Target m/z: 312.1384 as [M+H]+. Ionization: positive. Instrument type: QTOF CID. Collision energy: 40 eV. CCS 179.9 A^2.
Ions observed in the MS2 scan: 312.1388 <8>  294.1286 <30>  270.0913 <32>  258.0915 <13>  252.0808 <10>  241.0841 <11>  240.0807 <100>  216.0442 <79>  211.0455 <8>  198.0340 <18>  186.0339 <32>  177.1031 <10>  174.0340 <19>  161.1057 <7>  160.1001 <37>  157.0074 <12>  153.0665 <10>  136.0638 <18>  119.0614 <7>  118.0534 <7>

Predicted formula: C14H21N3O3S. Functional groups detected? alcohol; sulfonamide; pyridine; pyrrolidine. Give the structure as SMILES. CC1CC(O)CN1c1ccc(S(=O)(=O)NCC2CC2)cn1. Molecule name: N-(cyclopropylmethyl)-6-(4-hydroxy-2-methylpyrrolidin-1-yl)pyridine-3-sulfonamide.
